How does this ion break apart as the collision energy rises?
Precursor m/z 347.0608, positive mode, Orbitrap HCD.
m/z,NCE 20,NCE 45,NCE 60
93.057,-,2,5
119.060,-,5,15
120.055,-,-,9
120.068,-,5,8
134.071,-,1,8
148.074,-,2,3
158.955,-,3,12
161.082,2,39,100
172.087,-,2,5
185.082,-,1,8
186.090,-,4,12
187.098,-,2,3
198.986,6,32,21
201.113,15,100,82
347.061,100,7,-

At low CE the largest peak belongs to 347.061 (C14H16BrN6+); by high CE, 161.082 (C8H9N4+) is largest.
Question: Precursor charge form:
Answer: [M+H]+
Question: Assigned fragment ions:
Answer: 201.113 C11H13N4+; 198.986 C7H8BrN2+; 186.090 C10H10N4+; 161.082 C8H9N4+; 158.955 C4H4BrN2+; 119.060 C7H7N2+
Question: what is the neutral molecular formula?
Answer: C14H15BrN6
Question: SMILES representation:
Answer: Cn1c(N2CC(Cn3cc(Br)cn3)C2)nc2cccnc21
